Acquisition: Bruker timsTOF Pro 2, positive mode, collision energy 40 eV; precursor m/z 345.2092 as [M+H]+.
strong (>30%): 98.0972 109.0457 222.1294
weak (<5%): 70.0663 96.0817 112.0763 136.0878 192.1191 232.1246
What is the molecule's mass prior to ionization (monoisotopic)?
344.2012
Looking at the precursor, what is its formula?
C19H26FN4O+
Interpreted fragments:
222.1294 C13H17FNO+, 109.0457 C7H6F+, 98.0972 C6H12N+
Deduce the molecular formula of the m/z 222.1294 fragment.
C13H17FNO+
Identify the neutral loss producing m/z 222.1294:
C6H9N3
Are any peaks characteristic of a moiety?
109.0457 = fluorobenzyl
Which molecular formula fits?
C19H25FN4O
RDB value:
9
Substructure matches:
tertiary amine; benzene ring; piperidine; aryl fluoride
What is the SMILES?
Fc1ccccc1COC1CCCN(Cc2nnc3n2CCCC3)C1
